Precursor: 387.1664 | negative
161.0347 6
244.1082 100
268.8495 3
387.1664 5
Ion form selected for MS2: [M-H]-. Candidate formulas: C14H33ClN4O2S2 (+0.9 ppm), C19H24N4O5 (-2.6 ppm), C24H30Cl2 (+3.1 ppm); 52 CHNOPSFCl formulas within 5 ppm. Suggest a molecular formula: C19H24N4O5. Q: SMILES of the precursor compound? CCOC(=O)C(C)NC(=O)N1CCC(n2c(=O)[nH]c3ccccc3c2=O)CC1. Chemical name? ethyl 2-(4-(2,4-dioxo-1,2-dihydroquinazolin-3(4H)-yl)piperidine-1-carboxamido)propanoate. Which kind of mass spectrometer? Orbitrap ID-X. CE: 30% (normalized).
